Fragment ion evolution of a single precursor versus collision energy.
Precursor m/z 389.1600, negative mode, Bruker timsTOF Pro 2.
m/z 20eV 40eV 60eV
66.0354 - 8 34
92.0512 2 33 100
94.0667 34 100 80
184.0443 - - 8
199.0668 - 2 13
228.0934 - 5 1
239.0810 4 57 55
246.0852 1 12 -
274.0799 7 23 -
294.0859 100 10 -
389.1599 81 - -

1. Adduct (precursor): [M-H]-
2. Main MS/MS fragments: 294.0859 C14H11F3N3O-, 274.0799 C14H10F2N3O-, 246.0852 C13H10F2N3-, 239.0810 C12H10F3N2-, 199.0668 C12H8FN2-, 94.0667 C6H8N-, 66.0354 C4H4N-
3. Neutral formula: C20H21F3N4O
4. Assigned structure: Cc1cc(C)n(-c2ccc(CNC(=O)C3(C#N)CCCC3)c(C(F)(F)F)c2)n1
